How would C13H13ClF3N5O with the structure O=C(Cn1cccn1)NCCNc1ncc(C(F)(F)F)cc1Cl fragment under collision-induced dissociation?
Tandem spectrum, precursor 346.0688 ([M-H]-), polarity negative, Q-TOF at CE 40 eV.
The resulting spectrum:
# +++ (over 30%)
194.995, 238.037
# ++ (5 to 30%)
159.017, 174.988
# + (up to 5%)
124.052, 139.010, 174.992, 189.003, 202.058, 208.002
CCS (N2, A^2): 172.4
